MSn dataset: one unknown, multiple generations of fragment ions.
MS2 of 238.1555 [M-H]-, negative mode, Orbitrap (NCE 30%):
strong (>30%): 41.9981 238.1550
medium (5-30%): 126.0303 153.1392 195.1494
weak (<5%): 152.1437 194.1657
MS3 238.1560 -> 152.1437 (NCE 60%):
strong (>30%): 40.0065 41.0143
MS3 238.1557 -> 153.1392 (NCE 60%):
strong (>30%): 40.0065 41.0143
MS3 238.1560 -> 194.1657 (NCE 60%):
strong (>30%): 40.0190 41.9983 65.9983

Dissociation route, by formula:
C12H20N3O2- -(CO2)-> C11H20N3-
FORMULA: C12H21N3O2
SMILES: CCCCCCCCNc1cc(=O)[nH]c(=O)[nH]1
